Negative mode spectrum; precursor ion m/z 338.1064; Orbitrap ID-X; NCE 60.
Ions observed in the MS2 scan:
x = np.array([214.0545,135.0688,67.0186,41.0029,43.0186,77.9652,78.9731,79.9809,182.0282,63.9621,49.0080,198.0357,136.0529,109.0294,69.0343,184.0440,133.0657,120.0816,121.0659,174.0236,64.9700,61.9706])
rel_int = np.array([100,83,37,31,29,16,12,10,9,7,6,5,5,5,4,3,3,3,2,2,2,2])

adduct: [M-H]-
formula: C16H21NO5S
smiles: COc1cc(C)c(C)cc1S(=O)(=O)NCCC(O)c1ccco1
